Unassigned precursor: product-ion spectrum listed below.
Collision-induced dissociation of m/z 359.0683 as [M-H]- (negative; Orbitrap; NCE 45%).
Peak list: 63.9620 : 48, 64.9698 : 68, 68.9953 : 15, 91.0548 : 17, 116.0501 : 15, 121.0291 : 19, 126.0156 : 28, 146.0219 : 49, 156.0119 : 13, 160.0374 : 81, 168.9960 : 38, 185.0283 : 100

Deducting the [M-H]- adduct from the precursor gives 359.0683 + 1.0073 = 360.0756 Da.
Got 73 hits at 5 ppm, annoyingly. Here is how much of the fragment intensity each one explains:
C15H15F3N2O3S +0.1 ppm, 100%
C13H12N8O3S +0.7 ppm, 71%
C10H13FN8O4S -2.4 ppm, 91%
Anyone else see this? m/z 68.9953 fits CF3- from C15H15F3N2O3S but nothing from C10H13FN8O4S.
Result: C15H15F3N2O3S explains the most MS/MS signal at +0.1 ppm, RDBE 8.
Proposed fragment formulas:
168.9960 C7H5O3S-, loss of C8H9F3N2
160.0374 C7H5F3N-, loss of C8H9NO3S
156.0119 C6H6NO2S-, loss of C9H8F3NO
146.0219 C6H3F3N-, loss of C9H11NO3S
126.0156 C6H2F2N-, loss of C9H12FNO3S
91.0548 C7H7-, loss of C8H7F3N2O3S
68.9953 CF3-, loss of C14H14N2O3S
64.9698 HO2S-, loss of C15H13F3N2O
63.9620 O2S-, loss of C15H14F3N2O
Fragment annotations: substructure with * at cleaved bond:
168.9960 *OCc1ccccc1S(*)(=O)=O
160.0374 *Cc1cccc(C(F)(F)F)n1
156.0119 *NS(=O)(=O)c1ccccc1*
146.0219 *c1cccc(C(F)(F)F)n1
Structure: COCc1ccccc1S(=O)(=O)NCc1cccc(C(F)(F)F)n1 (C15H15F3N2O3S).
